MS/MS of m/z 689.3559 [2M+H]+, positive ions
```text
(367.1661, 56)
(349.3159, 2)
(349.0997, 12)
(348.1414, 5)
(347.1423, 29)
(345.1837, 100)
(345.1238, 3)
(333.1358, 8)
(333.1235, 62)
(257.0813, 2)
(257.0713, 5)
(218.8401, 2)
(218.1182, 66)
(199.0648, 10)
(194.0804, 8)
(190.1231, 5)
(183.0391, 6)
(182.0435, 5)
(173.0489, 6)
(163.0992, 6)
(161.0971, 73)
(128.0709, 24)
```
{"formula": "C19H24N2O4", "precursor_ion": "C38H49N4O8+", "groups": "ester; amide; methoxy; benzene ring; alkyne", "smiles": "C#CCC(NC(=O)CNC(=O)c1ccc(C(C)(C)C)cc1)C(=O)OC", "name": "methyl 2-{2-[(4-tert-butylphenyl)formamido]acetamido}pent-4-ynoate", "instrument": "Bruker timsTOF Pro 2", "collision_energy": "20/40/60 eV combined", "ccs": "261.8"}
